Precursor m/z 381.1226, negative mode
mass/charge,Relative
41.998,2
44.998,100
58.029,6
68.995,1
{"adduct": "[M+HCOO]-", "formula": "C17H21ClN2O3", "smiles": "c1cc(Cl)ccc1C(CC(=O)N1CCOCC12CC2)NC(C)=O", "instrument": "Orbitrap ID-X", "collision_energy": "60% (normalized)"}
